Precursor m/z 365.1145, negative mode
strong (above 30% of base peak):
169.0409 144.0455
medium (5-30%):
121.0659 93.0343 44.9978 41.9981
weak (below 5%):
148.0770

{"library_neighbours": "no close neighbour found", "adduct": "[M+HCOO]-", "formula": "C19H16N2O3", "smiles": "CC1Oc2ccccc2C1NC(=O)c1c[nH]c(=O)c2ccccc12", "instrument": "Orbitrap ID-X", "collision_energy": "NCE 60"}
